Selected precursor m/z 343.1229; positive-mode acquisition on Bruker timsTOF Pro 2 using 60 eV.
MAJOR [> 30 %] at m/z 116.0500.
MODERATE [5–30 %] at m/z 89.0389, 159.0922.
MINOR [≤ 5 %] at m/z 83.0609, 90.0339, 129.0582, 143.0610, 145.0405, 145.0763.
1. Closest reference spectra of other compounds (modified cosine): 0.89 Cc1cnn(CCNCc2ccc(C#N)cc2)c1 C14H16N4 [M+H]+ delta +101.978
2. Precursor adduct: [M+H]+
3. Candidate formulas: C17H18N4O2S (+1.7 ppm), C9H23ClN8S2 (-5.7 ppm), C14H24F2O3S2 (+6.2 ppm), C14H19ClF4N2O (+10.0 ppm); 78 CHNOPSFCl formulas within 10 ppm
4. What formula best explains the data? C17H18N4O2S
5. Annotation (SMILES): N#Cc1ccc(CN2CCN(S(=O)(=O)c3cccnc3)CC2)cc1
6. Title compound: 4-{[4-(pyridine-3-sulfonyl)piperazin-1-yl]methyl}benzonitrile
